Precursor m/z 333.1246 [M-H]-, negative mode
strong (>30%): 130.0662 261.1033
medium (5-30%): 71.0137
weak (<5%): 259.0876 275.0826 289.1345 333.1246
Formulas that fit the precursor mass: C20H18N2O3 (+0.4 ppm), C13H18N8OS (-1.7 ppm), C16H22F3O2P (+2.8 ppm); 30 CHNOPSFCl formulas within 5 ppm
Determine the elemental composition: C20H18N2O3
For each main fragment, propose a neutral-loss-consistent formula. 261.1033 C17H13N2O-, 259.0876 C17H11N2O-, 130.0662 C9H8N-, 71.0137 C3H3O2-
What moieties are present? carboxylic acid, lactam, benzene ring, indole
Annotation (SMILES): Cc1[nH]c2ccccc2c1C1c2ccccc2C(=O)N1CCC(=O)O
Compound: 3-[1-(2-methyl-1H-indol-3-yl)-3-oxo-1,3-dihydro-2H-isoindol-2-yl]propanoic acid
Instrument: Orbitrap ID-X
Energy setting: NCE 30
